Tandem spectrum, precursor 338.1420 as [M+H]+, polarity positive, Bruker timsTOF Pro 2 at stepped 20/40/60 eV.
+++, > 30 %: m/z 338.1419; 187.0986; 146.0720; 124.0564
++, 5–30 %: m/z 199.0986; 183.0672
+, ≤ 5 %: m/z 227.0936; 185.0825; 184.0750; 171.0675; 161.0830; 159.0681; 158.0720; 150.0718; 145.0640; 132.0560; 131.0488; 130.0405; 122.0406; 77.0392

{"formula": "C18H16FN5O", "smiles": "CN(c1ccc2nccnc2n1)C1CCN(c2ccccc2F)C1=O"}
